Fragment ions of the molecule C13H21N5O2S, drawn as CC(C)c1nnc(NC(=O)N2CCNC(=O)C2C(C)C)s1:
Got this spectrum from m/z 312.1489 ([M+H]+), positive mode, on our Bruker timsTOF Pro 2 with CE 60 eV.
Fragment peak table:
      Mass     Height        Ion
    69.009         13    C2HN2O+
    70.029         14    C3H4NO+
    72.081         19    C4H10N+
    83.050          8     C5H7O+
    84.986          8    C2HN2S+
    87.056         42   C3H7N2O+
    98.096         12    C6H12N+
    99.056         14   C4H7N2O+
   100.981         21
   127.033         35   C5H7N2S+
   127.991         30  C3H2N3OS+
   141.103         21  C7H13N2O+
   144.060         11  C5H10N3S+
   154.007         29  C5H4N3OS+
   155.015         38
   170.039        100  C6H8N3OS+
